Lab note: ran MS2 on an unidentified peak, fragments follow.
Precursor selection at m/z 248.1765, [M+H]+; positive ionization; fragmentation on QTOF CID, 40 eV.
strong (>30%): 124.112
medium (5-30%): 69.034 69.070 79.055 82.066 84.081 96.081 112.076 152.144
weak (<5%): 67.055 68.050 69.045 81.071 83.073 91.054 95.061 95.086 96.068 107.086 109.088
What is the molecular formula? C14H21N3O. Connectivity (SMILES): CC(C(=O)N(C1CCCC1)C1CC1)n1ccnc1. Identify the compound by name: N-cyclopentyl-N-cyclopropyl-2-(1H-imidazol-1-yl)propanamide.
